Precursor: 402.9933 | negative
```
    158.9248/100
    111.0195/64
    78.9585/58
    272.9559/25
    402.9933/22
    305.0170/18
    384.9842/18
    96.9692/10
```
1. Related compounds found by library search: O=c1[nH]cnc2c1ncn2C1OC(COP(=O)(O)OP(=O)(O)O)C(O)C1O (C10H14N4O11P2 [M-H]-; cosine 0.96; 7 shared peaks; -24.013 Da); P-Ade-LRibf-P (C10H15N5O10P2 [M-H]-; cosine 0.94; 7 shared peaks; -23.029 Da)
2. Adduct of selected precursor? [M-H]-
3. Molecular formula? C9H14N2O12P2
4. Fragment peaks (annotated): 384.9842 C9H11N2O11P2-; 305.0170 C9H10N2O8P-; 158.9248 HO6P2-; 111.0195 C4H3N2O2-; 78.9585 O3P-
5. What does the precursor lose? H2O (water) to 384.9842; H3O4P (phosphoric acid) to 305.0170
6. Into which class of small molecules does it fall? Pyrimidine ribonucleotides
7. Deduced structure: O=c1ccn(C2OC(COP(=O)(O)OP(=O)(O)O)C(O)C2O)c(=O)[nH]1
8. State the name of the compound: UDP
9. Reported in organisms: Homo sapiens, Escherichia coli, Caenorhabditis elegans
10. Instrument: Orbitrap ID-X
11. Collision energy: 30% (normalized)
